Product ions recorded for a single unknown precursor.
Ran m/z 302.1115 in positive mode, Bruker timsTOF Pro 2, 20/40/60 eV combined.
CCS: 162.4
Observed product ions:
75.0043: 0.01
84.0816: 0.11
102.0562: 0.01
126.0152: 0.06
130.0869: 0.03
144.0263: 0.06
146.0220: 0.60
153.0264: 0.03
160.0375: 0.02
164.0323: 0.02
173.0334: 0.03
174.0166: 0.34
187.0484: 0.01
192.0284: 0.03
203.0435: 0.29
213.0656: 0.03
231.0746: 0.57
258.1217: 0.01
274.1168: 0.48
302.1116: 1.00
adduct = [M+H]+
neutral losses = CO (carbon monoxide) to 274.1168
formula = C13H14F3N3O2
rdbe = 7
smiles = C1CCNC(=O)C(C)N1C(=O)c1cccc(C(F)(F)F)n1
name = 3-methyl-4-[6-(trifluoromethyl)pyridine-2-carbonyl]-1,4-diazepan-2-one
